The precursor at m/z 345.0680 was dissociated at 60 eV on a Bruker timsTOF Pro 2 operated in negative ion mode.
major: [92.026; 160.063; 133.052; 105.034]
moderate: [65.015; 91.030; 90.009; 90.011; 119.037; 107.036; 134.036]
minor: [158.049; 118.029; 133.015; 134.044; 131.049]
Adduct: [M-H]-
Formula: C15H12ClFN6O
Fragments: 160.063 C7H6N5-, 133.052 C6H5N4-, 118.029 C7H4NO-
Smiles: c1(N2CCC(Nc3ncnc4[nH]ncc34)C2=O)ccc(F)c(Cl)c1
